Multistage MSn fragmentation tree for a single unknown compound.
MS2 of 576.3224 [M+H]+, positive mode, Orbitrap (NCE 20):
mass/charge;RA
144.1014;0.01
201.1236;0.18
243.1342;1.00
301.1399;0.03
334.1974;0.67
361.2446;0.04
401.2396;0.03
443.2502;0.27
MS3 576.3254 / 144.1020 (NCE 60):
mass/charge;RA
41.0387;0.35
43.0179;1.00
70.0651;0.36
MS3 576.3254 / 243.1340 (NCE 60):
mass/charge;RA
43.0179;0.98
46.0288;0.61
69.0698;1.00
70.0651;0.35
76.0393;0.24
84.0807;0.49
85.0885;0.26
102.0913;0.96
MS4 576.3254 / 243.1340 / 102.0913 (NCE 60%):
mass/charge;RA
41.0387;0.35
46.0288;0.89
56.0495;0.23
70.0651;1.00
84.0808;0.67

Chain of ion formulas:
C25H46N5O10+, minus C18H32N4O8 gives C7H14NO2+
C25H46N5O10+, minus C14H27N3O6 gives C11H19N2O4+, minus C6H7NO3 gives C5H12NO+
Question: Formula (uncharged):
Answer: C25H45N5O10
Question: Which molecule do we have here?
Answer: MFO-1
Question: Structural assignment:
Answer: O=C(C)N(O)CCCCCNC(=O)CCC(=O)N(O)CCCCCNC(=O)CCC(=O)N(O)CCCCC(=O)O
